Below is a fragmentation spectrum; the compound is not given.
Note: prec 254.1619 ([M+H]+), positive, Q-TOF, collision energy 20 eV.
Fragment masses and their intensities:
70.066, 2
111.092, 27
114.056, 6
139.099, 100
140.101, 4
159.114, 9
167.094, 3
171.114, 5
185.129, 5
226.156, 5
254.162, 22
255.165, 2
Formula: C11H19N5O2
Smiles: CN(CC(=O)N1CCOCC1)Cc1cn(C)nn1
